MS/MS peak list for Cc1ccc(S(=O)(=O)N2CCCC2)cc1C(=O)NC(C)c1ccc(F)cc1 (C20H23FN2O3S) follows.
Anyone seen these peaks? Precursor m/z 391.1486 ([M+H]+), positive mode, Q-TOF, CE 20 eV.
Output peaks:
strong (>30%): 123.061 [C8H8F+] 269.096
medium (5-30%): 271.094 391.148 [C20H24FN2O3S+]
weak (<5%): 70.065 [C4H8N+] 103.054 [C8H7+] 198.022 [C8H8NO3S+]
